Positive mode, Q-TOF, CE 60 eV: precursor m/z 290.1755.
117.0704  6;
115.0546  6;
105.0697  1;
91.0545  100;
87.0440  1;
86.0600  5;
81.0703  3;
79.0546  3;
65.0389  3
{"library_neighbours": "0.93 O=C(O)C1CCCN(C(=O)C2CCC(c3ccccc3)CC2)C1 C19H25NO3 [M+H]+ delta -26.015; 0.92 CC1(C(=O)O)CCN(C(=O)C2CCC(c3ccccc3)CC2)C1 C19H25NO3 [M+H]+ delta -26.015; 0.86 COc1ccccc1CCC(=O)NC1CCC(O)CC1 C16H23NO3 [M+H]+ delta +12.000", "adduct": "[M+H]+", "formula": "C17H23NO3", "fragments": "117.0704 C9H9+, 115.0546 C9H7+, 91.0545 C7H7+, 86.0600 C4H8NO+, 81.0703 C6H9+, 65.0389 C5H5+", "smiles": "O=C(O)CCCNC(=O)C1CCC(c2ccccc2)CC1", "name": "4-[(4-phenylcyclohexyl)formamido]butanoic acid"}
